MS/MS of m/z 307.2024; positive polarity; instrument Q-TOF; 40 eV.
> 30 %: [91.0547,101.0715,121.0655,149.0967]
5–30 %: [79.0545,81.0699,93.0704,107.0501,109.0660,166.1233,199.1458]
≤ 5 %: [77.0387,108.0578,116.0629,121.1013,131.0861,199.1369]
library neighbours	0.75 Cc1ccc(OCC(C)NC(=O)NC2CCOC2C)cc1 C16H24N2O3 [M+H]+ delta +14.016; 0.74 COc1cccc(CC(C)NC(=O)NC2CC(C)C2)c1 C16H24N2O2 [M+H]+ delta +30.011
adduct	[M+H]+
candidate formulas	C17H26N2O3 (+2.6 ppm), C15H31O4P (-2.8 ppm), C15H28F2N2S (+3.3 ppm), C17H26F4 (-6.3 ppm); 14 CHNOPSFCl formulas within 10 ppm
formula	C17H26N2O3
smiles	Cc1cccc(OCC(C)NC(=O)NC2CCC(O)CC2)c1
